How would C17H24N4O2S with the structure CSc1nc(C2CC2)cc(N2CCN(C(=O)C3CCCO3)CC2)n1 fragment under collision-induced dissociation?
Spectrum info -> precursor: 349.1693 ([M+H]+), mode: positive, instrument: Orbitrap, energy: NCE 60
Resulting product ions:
mass_to_charge=41.0387 | intensity=59 | ion=C3H5+; mass_to_charge=43.0543 | intensity=48 | ion=C3H7+; mass_to_charge=70.0651 | intensity=64 | ion=C4H8N+; mass_to_charge=71.0491 | intensity=999 | ion=C4H7O+; mass_to_charge=72.0444 | intensity=20 | ion=C3H6NO+; mass_to_charge=98.0601 | intensity=199 | ion=C5H8NO+; mass_to_charge=133.0763 | intensity=21 | ion=C8H9N2+; mass_to_charge=160.0872 | intensity=29 | ion=C9H10N3+; mass_to_charge=162.1029 | intensity=59 | ion=C9H12N3+; mass_to_charge=168.1023 | intensity=40 | ion=C9H14NO2+; mass_to_charge=182.0751 | intensity=33 | ion=C8H12N3S+; mass_to_charge=192.0595 | intensity=25 | ion=C9H10N3S+; mass_to_charge=194.0752 | intensity=22 | ion=C9H12N3S+; mass_to_charge=208.0907 | intensity=398 | ion=C10H14N3S+; mass_to_charge=234.1065 | intensity=38 | ion=C12H16N3S+; mass_to_charge=251.1331 | intensity=219 | ion=C12H19N4S+
